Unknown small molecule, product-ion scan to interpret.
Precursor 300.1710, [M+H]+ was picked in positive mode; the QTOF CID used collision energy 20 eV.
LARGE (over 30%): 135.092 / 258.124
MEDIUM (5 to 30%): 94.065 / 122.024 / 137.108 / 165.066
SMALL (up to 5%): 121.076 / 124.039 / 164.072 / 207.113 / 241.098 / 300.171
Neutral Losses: C3H6 (propene) to 258.124
Formula: C17H21N3O2
Rdbe: 9
Groups: amide; pyridine
Smiles: CC(C)Oc1ccc(C(=O)N2CCn3cccc3C2C)cn1
